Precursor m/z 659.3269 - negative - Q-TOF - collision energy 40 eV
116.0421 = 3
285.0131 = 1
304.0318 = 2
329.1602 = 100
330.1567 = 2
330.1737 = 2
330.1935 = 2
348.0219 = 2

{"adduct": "[2M-H]-", "formula": "C15H21F3N4O", "groups": "amide; trifluoromethyl", "smiles": "O=C(NCc1nnc2n1CCC(C(F)(F)F)C2)C1CCCCC1", "name": "N-{[7-(trifluoromethyl)-5H,6H,7H,8H-[1,2,4]triazolo[4,3-a]pyridin-3-yl]methyl}cyclohexanecarboxamide"}
